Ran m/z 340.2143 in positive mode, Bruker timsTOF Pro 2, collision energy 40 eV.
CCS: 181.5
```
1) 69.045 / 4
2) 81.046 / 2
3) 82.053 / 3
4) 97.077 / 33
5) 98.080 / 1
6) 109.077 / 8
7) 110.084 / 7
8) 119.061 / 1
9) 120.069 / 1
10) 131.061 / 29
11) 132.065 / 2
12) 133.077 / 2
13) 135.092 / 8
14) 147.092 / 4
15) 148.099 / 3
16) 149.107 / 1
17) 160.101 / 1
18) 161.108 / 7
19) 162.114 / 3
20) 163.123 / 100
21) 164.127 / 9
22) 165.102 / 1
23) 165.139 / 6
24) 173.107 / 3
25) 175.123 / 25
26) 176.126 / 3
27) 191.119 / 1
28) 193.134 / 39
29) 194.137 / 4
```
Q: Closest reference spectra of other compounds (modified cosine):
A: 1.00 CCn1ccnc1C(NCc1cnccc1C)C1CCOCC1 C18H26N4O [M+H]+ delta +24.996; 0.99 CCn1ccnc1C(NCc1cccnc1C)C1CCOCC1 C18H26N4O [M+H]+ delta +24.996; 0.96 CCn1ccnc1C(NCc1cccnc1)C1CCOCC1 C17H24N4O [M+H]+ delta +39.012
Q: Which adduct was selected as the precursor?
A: [M+H]+
Q: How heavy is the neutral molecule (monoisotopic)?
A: 339.2059
Q: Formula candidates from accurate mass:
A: C19H25N5O (+3.3 ppm), C13H27F2N5O3 (-3.5 ppm), C11H29N7O3S (+5.2 ppm), C15H31ClFN3O2 (-5.5 ppm), C13H30ClN5O3 (+9.7 ppm); 20 CHNOPSFCl formulas within 10 ppm
Q: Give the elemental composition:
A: C19H25N5O
Q: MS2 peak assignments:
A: 193.134 C11H17N2O+; 175.123 C11H15N2+; 163.123 C10H15N2+; 131.061 C8H7N2+; 97.077 C5H9N2+
Q: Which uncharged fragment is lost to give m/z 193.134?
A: C8H9N3
Q: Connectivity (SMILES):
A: CCn1ccnc1C(NCc1ccc2cn[nH]c2c1)C1CCOCC1
